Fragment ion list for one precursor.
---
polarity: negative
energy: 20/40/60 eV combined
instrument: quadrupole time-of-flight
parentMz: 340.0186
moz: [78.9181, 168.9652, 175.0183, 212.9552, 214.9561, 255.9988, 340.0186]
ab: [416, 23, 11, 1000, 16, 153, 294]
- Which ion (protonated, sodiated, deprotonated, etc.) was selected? [M-H]-
- m/z 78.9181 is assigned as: Br-
- What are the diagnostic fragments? 78.9181 = bromide
- Formula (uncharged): C14H16BrNO4
- Inferred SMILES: Cc1c(Br)cccc1C(=O)N1CCOC(CC(=O)O)C1
